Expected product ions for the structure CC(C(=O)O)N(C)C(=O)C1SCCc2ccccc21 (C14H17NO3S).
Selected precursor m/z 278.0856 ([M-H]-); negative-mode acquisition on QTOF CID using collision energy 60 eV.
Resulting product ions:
strong (>30%): 102.056 [C4H8NO2-]
medium (5-30%): 143.051 [C10H7O-] 115.055 [C9H7-] 146.020 [C9H6S-]
weak (<5%): 147.026 [C9H7S-]
Ion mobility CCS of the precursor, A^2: 166.6
